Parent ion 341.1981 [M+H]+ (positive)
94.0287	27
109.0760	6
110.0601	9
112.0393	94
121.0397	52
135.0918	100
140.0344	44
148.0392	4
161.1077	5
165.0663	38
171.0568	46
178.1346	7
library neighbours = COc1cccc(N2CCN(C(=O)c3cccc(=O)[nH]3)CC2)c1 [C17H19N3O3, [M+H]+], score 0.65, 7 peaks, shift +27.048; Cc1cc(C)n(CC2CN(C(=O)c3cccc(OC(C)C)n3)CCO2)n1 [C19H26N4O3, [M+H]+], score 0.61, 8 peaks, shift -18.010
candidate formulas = C19H24N4O2 (+2.6 ppm), C9H25FN10OS (-2.7 ppm), C18H29ClN2O2 (-2.7 ppm), C11H28N6O4S (+4.6 ppm); 19 CHNOPSFCl formulas within 5 ppm
formula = C19H24N4O2
precursor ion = C19H25N4O2+
fragments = 178.1346 C10H16N3+; 165.0663 C8H9N2O2+; 161.1077 C10H13N2+; 148.0392 C8H6NO2+; 135.0918 C8H11N2+; 121.0397 C6H5N2O+; 109.0760 C6H9N2+; 94.0287 C5H4NO+
groups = amide; pyridine; piperazine
smiles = c1c(C)ccnc1N1CCN(C(=O)c2cccc(OC(C)C)n2)CC1
instrument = Orbitrap ID-X
collision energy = NCE 60%
